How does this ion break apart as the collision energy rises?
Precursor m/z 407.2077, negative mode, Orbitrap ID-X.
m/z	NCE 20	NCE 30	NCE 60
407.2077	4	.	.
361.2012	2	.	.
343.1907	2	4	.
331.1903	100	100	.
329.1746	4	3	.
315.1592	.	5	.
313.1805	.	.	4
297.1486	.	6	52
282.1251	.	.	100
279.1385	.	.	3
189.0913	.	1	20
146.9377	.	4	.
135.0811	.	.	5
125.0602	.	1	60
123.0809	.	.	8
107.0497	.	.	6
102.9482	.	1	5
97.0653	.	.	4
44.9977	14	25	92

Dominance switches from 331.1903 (C20H27O4-) to 282.1251 (C18H18O3-) across the collision energy range.
Which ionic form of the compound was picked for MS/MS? [M+HCOO]-
Annotate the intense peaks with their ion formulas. 331.1903 C20H27O4-; 297.1486 C19H21O3-; 282.1251 C18H18O3-; 189.0913 C12H13O2-; 125.0602 C7H9O2-
Assigned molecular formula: C21H30O5
Anyone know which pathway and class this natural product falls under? Terpenoids > Steroids
Please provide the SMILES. CC12CCC(=O)C=C1CCC1C2C(O)CC2(C)C1CCC2(O)C(=O)CO
Name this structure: hydrocortisone
